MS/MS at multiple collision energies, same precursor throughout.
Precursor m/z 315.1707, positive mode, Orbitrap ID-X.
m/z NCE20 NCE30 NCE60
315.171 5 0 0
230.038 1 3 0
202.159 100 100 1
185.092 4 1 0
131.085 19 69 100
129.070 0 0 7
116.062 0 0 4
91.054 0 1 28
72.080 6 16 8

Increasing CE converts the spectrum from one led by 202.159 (C14H20N+) to one led by 131.085 (C10H11+).
Q: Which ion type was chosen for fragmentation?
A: [M+H]+
Q: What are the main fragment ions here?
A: 202.159 C14H20N+; 131.085 C10H11+; 91.054 C7H7+; 72.080 C4H10N+
Q: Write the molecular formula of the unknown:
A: C18H22N2O3
Q: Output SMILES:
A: CCCN(Cc1nc(C(=O)O)co1)C1CCc2ccccc2C1
